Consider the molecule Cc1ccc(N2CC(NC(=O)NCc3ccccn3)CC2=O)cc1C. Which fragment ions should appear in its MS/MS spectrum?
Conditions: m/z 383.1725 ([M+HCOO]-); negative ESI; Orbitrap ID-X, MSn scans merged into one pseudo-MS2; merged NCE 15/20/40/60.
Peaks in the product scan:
41.9982 5 CNO-
44.9976 100
149.0719 4 C8H9N2O-
150.0671 30 C7H8N3O-
186.0922 16 C12H12NO-
187.0875 7 C11H11N2O-
337.1670 18 C19H21N4O2-
383.1731 4
